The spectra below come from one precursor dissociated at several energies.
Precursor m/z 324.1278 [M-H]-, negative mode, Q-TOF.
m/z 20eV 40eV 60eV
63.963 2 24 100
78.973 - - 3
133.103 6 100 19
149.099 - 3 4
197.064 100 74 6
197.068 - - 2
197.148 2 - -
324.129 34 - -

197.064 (C10H13O2S-) rules the low-energy spectrum, and 63.963 (O2S-) rules the high-energy one.
Question: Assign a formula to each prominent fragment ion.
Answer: 197.064 C10H13O2S-, 133.103 C10H13-, 63.963 O2S-
Question: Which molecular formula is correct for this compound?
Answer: C16H23NO4S
Question: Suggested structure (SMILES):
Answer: Cc1cc(C)c(C)c(S(=O)(=O)N2CCCCC2C(=O)O)c1C
